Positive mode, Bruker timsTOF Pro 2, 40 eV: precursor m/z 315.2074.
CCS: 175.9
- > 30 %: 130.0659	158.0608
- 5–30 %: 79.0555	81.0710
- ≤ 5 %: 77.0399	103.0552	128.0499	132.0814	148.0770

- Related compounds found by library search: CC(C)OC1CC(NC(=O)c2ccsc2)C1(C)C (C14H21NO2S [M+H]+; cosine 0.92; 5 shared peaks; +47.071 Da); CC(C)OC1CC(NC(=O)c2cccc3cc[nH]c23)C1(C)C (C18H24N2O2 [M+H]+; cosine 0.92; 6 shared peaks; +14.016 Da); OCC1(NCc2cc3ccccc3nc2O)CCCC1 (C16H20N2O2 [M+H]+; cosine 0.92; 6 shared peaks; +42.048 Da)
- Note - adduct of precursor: [M+H]+
- Neutral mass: 314.1994
- Elemental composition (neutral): C19H26N2O2
- Compound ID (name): N-(3-ethoxy-2,2-dimethylcyclobutyl)-N,1-dimethyl-1H-indole-4-carboxamide
- Translate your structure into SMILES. n1(C)ccc2c(C(=O)N(C)C3CC(OCC)C3(C)C)cccc21
